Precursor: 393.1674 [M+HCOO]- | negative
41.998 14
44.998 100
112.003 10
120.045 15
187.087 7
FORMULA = C18H24N2O5
DIAGNOSTIC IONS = 41.998 = cyanate
RDBE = 8
GROUPS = ester; amide; methoxy; carbamate; benzene ring; pyrrolidine
SMILES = COC(=O)C1CC(NC(=O)c2ccccc2)CN1C(=O)OC(C)(C)C
INSTRUMENT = Orbitrap ID-X
COLLISION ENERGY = NCE 60
